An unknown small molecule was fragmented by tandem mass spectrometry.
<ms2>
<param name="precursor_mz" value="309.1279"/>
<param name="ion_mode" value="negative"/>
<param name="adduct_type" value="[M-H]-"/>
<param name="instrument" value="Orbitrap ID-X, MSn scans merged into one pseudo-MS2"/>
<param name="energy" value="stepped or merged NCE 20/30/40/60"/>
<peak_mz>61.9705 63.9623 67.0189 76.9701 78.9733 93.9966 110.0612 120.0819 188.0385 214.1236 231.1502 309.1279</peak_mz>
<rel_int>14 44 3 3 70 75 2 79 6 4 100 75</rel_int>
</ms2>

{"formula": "C15H22N2O3S", "smiles": "Cc1cc(C)cc(NC(=O)C2CCN(S(C)(=O)=O)CC2)c1"}
